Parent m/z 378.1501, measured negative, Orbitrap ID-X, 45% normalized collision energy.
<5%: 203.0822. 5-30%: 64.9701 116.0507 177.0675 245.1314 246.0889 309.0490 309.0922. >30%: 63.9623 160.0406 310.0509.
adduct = [M-H]-
formula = C18H25N3O4S
smiles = O=C(NCC(=O)N1CCN(C2CCS(=O)(=O)CC2)CC1)c1ccccc1
